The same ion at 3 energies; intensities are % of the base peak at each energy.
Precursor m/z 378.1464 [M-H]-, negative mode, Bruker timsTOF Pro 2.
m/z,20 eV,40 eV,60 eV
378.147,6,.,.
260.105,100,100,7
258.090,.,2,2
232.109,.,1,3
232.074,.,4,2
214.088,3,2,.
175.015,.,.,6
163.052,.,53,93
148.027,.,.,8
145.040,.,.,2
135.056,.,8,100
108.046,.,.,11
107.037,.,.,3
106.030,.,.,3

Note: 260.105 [C13H14N3O3-] is the top peak at low CE, replaced by 135.056 [C7H7N2O-] once the energy is high.
{"fragments": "260.105 C13H14N3O3-, 163.052 C8H7N2O2-, 135.056 C7H7N2O-, 108.046 C6H6NO-", "formula": "C21H21N3O4", "smiles": "Cn1c(=O)oc2ccc(NC(=O)C3CCCN3C(=O)Cc3ccccc3)cc21"}
